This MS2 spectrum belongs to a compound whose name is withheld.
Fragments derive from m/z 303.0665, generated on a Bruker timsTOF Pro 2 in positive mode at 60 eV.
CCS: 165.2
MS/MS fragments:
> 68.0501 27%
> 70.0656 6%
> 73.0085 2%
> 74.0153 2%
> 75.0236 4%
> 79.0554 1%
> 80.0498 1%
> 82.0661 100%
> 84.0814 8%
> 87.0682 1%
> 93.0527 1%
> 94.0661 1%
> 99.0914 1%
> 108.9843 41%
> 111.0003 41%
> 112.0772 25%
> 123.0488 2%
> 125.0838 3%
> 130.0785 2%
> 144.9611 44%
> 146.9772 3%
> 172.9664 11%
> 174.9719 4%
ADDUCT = [M+H]+
FORMULA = C13H16Cl2N2O2
SMILES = NCC1CCN(C(=O)COc2cc(Cl)ccc2Cl)C1
